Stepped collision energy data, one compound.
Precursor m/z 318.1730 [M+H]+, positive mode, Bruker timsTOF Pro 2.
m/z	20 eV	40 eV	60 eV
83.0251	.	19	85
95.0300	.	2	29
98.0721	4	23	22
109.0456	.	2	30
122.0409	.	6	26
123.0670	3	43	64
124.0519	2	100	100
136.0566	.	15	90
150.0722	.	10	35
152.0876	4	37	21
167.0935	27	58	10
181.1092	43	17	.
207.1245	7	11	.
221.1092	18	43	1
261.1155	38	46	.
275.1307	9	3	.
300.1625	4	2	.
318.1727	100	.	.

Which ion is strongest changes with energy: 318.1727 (C16H21FN5O+) at the low end, 124.0519 (C5H6N3O+) at the high end.
FRAGMENTS	261.1155 C13H14FN4O+, 221.1092 C12H14FN2O+, 207.1245 C10H15N4O+, 181.1092 C8H13N4O+, 167.0935 C7H11N4O+, 152.0876 C9H11FN+, 150.0722 C9H9FN+, 136.0566 C8H7FN+
FORMULA	C16H20FN5O
SMILES	Cc1nc(C(=O)N2CCN(c3cccc(F)c3)CC2C)n(C)n1
